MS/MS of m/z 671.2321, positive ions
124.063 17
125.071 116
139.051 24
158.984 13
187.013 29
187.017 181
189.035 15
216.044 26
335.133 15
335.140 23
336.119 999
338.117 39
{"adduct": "[2M+H]+", "formula": "C13H19F2N3O3S", "groups": "sulfonamide, pyrazole", "smiles": "O=S(=O)(NCC1CCCCC1(F)F)c1cnn2c1OCCC2", "instrument": "Bruker timsTOF Pro 2", "collision_energy": "60 eV", "ccs": "254.5"}
